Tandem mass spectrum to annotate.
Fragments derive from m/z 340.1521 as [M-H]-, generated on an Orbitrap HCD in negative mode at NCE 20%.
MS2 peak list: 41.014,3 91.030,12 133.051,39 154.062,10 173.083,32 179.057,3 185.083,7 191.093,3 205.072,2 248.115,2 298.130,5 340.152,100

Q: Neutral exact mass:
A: 341.1600
Q: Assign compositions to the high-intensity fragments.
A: 191.093 C9H11N4O-; 185.083 C10H9N4-; 173.083 C9H9N4-; 154.062 C6H8N3O2-; 133.051 C6H5N4-; 91.030 C5H3N2-
Q: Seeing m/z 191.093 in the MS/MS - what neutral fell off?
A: C7H7N3O
Q: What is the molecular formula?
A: C16H19N7O2
Q: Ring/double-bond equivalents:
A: 11
Q: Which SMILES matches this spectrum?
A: Cn1c(N2CCC(Nc3ncnn4cccc34)C2)cc(=O)n(C)c1=O
